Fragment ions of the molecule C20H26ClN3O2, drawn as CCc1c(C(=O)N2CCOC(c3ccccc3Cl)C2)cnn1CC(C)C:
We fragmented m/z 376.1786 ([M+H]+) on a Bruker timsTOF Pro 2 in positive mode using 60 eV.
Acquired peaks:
#;m/z (Th);Abundance
1;68.050;23
2;70.029;25
3;95.061;139
4;103.055;39
5;108.033;44
6;118.066;41
7;119.073;25
8;123.056;999
9;125.016;53
10;130.065;48
11;137.016;36
12;139.031;26
13;143.073;20
14;144.081;52
15;154.042;40
16;179.119;23
17;180.058;30
18;198.069;63
